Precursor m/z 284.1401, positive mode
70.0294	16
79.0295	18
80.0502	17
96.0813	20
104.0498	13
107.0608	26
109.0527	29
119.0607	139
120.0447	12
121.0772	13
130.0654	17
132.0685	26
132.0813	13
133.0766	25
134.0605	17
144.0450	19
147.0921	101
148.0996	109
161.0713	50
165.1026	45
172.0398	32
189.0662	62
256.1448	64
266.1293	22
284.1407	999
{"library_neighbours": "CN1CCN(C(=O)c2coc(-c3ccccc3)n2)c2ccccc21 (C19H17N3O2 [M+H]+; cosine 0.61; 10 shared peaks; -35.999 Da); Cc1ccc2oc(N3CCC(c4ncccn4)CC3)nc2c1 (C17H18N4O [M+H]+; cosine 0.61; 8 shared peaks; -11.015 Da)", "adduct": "[M+H]+", "formula": "C16H17N3O2", "fragments": "148.0996 C9H12N2+, 147.0921 C9H11N2+, 119.0607 C7H7N2+", "smiles": "O=C(Nc1ccc(O)cc1)c1ccnc(C2CCCC2)n1", "instrument": "Bruker timsTOF Pro 2", "collision_energy": "20/40/60 eV combined", "ccs": "176.3"}
